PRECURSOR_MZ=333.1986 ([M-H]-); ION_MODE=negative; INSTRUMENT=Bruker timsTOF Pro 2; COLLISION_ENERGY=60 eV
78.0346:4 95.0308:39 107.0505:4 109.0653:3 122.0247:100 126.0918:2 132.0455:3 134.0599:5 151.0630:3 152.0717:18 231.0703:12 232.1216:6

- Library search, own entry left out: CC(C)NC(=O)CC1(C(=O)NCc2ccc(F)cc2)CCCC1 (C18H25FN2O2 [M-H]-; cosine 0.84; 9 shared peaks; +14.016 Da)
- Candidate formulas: C19H27FN2O2 (+0.7 ppm), C14H28ClFN6 (+3.2 ppm), C22H26N2O (+4.1 ppm), C11H26N8O4 (-5.5 ppm); 18 CHNOPSFCl formulas within 10 ppm
- Which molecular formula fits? C19H27FN2O2
- Which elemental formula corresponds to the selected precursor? C19H26FN2O2-
- Which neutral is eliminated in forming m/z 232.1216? C6H10F
- SMILES: CC(C)(C)NC(=O)CC1(C(=O)NCc2ccc(F)cc2)CCCC1
